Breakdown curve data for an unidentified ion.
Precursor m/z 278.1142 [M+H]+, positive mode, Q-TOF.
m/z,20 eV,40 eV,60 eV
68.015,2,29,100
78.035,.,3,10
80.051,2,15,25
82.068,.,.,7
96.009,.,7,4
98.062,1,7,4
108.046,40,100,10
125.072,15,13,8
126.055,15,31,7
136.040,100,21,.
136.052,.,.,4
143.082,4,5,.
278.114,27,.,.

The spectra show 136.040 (C7H6NO2+) as the strongest signal at low energy, with 68.015 (C3H2NO+) taking its place at high energy.
fragments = 136.040 C7H6NO2+, 126.055 C6H8NO2+, 125.072 C6H9N2O+, 108.046 C6H6NO+, 80.051 C5H6N+, 68.015 C3H2NO+
formula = C13H15N3O4
smiles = c1(C2CC2)nocc1C(=O)NCCN1C(=O)CCC1=O
